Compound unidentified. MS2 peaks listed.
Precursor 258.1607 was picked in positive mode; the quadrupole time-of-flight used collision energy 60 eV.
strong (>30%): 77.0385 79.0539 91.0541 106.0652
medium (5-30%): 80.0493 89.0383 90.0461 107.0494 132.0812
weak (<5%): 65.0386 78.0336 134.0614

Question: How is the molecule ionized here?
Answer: [M+H]+
Question: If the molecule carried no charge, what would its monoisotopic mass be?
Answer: 257.1528
Question: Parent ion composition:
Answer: C15H20N3O+
Question: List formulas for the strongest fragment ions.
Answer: 106.0652 C7H8N+, 79.0539 C6H7+, 77.0385 C6H5+
Question: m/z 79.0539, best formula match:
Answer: C6H7+
Question: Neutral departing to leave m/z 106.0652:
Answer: C8H12N2O
Question: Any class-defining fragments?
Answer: 91.0541 = benzyl/tropylium; 77.0385 = phenyl
Question: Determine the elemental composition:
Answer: C15H19N3O
Question: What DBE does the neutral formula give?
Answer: 8
Question: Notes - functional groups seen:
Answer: amide, benzene ring, pyrazole
Question: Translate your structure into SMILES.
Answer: CC(C)(C)C(=O)Nc1cccc(Cn2cccn2)c1
Question: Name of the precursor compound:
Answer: 2,2-dimethyl-N-{3-[(1H-pyrazol-1-yl)methyl]phenyl}propanamide
